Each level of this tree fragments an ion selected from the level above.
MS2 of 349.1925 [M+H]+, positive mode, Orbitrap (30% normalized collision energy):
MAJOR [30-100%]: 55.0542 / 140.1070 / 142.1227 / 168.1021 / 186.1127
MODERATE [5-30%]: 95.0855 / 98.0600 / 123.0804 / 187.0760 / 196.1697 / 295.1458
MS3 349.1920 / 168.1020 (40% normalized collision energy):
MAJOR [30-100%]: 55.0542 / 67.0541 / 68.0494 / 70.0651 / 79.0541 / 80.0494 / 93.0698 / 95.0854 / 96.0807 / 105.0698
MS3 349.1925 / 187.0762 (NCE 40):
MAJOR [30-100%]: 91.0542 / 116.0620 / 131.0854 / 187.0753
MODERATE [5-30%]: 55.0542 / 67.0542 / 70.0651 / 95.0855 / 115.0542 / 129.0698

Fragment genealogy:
C19H26FN2O3+, minus C10H12FNO gives C9H14NO2+
Q: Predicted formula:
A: C19H25FN2O3
Q: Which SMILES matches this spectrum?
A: O=C(Nc1cc(F)ccc1OCC1CC1)N1CCC(C2CCOC2)C1
